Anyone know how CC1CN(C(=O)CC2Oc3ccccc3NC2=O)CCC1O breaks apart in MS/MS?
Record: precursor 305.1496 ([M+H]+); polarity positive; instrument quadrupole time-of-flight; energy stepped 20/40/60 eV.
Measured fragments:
strong (>30%): 116.1073 [C6H14NO+] 120.0449 [C7H6NO+] 148.0397 [C8H6NO2+] 190.0507 [C10H8NO3+] 305.1505 [C16H21N2O4+]
medium (5-30%): 93.0337 [C6H5O+] 98.0968 [C6H12N+]
